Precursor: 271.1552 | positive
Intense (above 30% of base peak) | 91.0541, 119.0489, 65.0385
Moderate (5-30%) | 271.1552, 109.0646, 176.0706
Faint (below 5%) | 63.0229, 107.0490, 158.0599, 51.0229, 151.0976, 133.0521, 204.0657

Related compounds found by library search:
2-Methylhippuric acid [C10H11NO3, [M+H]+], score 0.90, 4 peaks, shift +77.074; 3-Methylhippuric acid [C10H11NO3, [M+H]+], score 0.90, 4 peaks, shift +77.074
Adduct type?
[M+H]+
State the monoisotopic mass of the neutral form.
270.1481
Which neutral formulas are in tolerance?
C11H23FO6 (+0.2 ppm), C15H18N4O (-0.5 ppm), C7H20ClFN8 (-1.6 ppm), C7H22N6O3S (+1.9 ppm); 8 CHNOPSFCl formulas within 5 ppm
Empirical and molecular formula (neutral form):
C15H18N4O
Fragment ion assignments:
119.0489 C8H7O+, 107.0490 C7H7O+, 91.0541 C7H7+
Note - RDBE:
9
Suggested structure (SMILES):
Cc1nc(C2CCN(C(=O)c3ccccc3C)C2)n[nH]1
Instrument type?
Orbitrap ID-X, MSn scans merged into one pseudo-MS2
Which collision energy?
merged NCE 20/30/40/60
